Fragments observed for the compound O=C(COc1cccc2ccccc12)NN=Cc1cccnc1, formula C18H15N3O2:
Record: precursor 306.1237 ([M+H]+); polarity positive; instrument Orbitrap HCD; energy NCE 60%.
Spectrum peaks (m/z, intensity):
79.0413; 98% <C5H5N+>
93.0570; 13%
103.0539; 5%
104.0573; 5%
105.0445; 100% <C6H5N2+>
106.0649; 51%
111.0312; 8%
119.0602; 14%
120.0554; 22% <C6H6N3+>
120.0679; 4%
122.0710; 4% <C6H8N3+>
129.0697; 17% <C10H9+>
131.0490; 6%
134.0599; 7%
134.0711; 10% <C7H8N3+>
157.0648; 10% <C11H9O+>
162.0661; 47% <C8H8N3O+>
